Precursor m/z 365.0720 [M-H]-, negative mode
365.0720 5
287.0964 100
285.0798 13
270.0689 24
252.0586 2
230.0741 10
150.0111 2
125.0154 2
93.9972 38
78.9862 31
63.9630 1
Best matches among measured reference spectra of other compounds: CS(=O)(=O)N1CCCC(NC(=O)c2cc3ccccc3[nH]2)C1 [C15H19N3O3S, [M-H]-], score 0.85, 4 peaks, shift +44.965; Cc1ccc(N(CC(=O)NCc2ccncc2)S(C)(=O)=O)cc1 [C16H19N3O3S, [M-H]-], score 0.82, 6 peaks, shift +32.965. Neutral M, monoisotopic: 366.0805. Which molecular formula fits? C17H19ClN2O3S. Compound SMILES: Cc1ccc(CNC(=O)CN(c2ccc(Cl)cc2)S(C)(=O)=O)cc1. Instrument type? Bruker timsTOF Pro 2. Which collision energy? 20 eV. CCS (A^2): 189.3.
